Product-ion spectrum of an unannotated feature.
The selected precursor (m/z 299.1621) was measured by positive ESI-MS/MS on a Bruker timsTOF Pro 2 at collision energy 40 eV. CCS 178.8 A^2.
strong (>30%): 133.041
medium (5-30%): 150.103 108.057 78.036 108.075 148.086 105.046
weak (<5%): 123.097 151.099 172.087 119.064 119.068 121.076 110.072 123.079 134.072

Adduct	[M+H]+
Neutral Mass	298.1542
Fragments	172.087 C10H10N3+, 151.099 C7H11N4+, 150.103 C8H12N3+, 148.086 C8H10N3+, 133.041 C7H5N2O+, 108.057 C5H6N3+, 105.046 C6H5N2+, 78.036 C5H4N+
Formula	C15H18N6O
Rdbe	10
Smiles	Cn1cc(N2CCC(NC(=O)c3cc(C#N)cn3C)C2)cn1
